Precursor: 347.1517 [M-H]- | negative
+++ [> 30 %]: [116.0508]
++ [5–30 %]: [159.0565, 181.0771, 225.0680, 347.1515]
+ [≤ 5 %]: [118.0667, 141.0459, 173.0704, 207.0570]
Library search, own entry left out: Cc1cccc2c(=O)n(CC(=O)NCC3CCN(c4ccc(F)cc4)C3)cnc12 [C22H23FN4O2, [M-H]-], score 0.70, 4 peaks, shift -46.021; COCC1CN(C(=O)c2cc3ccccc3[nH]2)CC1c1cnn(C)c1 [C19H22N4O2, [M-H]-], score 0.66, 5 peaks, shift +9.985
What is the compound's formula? C20H20N4O2
Assign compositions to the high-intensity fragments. 225.0680 C13H9N2O2-; 181.0771 C12H9N2-; 159.0565 C9H7N2O-; 116.0508 C8H6N-
Molecular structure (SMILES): CN1C(=O)CC(CNC(=O)c2cc3ccccc3[nH]2)C1c1ccncc1
Instrument: Bruker timsTOF Pro 2
Which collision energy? 40 eV
CCS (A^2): 185.9
